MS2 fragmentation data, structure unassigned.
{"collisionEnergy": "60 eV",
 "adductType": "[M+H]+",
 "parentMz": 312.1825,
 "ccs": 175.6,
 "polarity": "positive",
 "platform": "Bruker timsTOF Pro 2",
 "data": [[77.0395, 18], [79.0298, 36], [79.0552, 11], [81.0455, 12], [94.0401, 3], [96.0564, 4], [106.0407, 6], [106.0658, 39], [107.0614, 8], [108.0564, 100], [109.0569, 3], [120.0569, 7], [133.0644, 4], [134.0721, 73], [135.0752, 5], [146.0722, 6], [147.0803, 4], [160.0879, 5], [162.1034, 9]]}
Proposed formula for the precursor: C17H22N5O+. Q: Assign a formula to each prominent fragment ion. 134.0721 C7H8N3+, 108.0564 C5H6N3+, 106.0658 C7H8N+. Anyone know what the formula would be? C17H21N5O. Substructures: amide, aniline nitrogen, pyridine, piperidine, pyrimidine. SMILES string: Cc1cnc(C(=O)NC2CCN(c3ncccn3)CC2)c(C)c1. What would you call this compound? 3,5-dimethyl-N-[1-(pyrimidin-2-yl)piperidin-4-yl]pyridine-2-carboxamide.
